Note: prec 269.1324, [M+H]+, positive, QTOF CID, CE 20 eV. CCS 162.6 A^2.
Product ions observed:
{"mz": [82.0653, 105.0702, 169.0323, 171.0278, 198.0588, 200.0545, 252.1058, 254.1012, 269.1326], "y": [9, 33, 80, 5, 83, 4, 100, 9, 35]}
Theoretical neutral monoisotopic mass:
268.1245
Formula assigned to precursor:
C13H21N2O2S+
Fragment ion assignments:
252.1058 C13H18NO2S+; 198.0588 C9H12NO2S+; 169.0323 C8H9O2S+; 105.0702 C8H9+; 82.0653 C5H8N+
State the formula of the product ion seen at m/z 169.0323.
C8H9O2S+
In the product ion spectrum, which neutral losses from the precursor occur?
H3N (ammonia) to 252.1058
Which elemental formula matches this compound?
C13H20N2O2S
Equivalents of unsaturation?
5
Structural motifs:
primary amine, sulfonamide, benzene ring, piperidine
Top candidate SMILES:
Cc1ccc(S(=O)(=O)N2CCC(N)CC2)c(C)c1
State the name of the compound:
1-(2,4-dimethylbenzenesulfonyl)piperidin-4-amine
